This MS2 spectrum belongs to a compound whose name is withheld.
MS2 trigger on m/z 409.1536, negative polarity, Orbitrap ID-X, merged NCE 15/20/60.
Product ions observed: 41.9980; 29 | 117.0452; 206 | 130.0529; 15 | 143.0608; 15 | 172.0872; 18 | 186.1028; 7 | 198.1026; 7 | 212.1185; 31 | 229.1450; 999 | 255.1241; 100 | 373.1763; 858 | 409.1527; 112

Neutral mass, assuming [M+Cl]-: 409.1536 - 34.9694 = 374.1842 Da.
5 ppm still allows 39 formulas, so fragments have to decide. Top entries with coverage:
C16H22F4N6 0.0 ppm, 60%
C13H26N8O3S -1.8 ppm, 53%
C21H22N6O -3.5 ppm, 100%
C15H26F4N2O4 +3.6 ppm, 52%
C16H22F4N6 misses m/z 41.9980; C21H22N6O gets it as CNO-.
C21H22N6O accounts for the largest share of fragment intensity and is selected (-3.5 ppm, RDBE 14).
Identify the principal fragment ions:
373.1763 C21H21N6O-, loss of hydrogen chloride (ClH)
255.1241 C14H15N4O-, loss of C7H7ClN2
229.1450 C13H17N4-, loss of C8H5ClN2O
212.1185 C13H14N3-, loss of C8H8ClN3O
117.0452 C7H5N2-, loss of C14H17ClN4O
Fragments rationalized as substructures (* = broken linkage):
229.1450 *NC1CCN(C)C(c2nc3ccccc3[nH]2)C1
212.1185 *C1CCN(C)C(c2nc3ccccc3[nH]2)C1
Taken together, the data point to Glasdegib (C21H22N6O; CN1CCC(NC(=O)Nc2ccc(C#N)cc2)CC1c1nc2ccccc2[nH]1).
To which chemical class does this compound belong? N-phenylureas
